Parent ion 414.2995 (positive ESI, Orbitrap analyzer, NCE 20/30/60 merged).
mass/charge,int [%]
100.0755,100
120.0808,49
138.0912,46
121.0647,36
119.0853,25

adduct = [M+H-2H2O]+
candidate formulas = C24H45F2NO2S (-1.2 ppm), C26H43NO5 (-1.7 ppm), C30H43NS (+3.9 ppm); 16 CHNOPSFCl formulas within 5 ppm
formula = C26H43NO5
fragments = 138.0912 C8H12NO+; 120.0808 C8H10N+; 100.0755 C5H10NO+
smiles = CC(CCC(=O)NCC(=O)O)C1CCC2C3CCC4CC(O)CCC4(C)C3CC(O)C12C
name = Glycodeoxycholic acid
